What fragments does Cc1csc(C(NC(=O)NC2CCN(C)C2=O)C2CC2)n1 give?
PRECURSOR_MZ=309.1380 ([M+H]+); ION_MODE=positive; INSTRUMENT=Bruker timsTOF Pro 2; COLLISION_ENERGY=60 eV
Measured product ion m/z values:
+++ (> 30 %): 150.038, 137.030. ++ (5–30 %): 152.053, 139.026, 136.022, 119.073, 118.065, 113.029, 112.022, 80.049. + (≤ 5 %): 152.033, 117.057, 111.026, 108.081, 104.050, 85.011, 78.034, 73.011, 72.003, 70.995.
Collision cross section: 169.8
